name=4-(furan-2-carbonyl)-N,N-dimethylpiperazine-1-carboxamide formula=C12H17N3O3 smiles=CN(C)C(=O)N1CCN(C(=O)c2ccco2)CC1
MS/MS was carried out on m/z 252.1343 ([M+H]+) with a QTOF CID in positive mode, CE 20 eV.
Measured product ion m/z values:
72.044 (79), 95.013 (100), 113.071 (3), 139.050 (24), 164.071 (3), 165.066 (6), 184.108 (8), 207.077 (81), 252.134 (32)
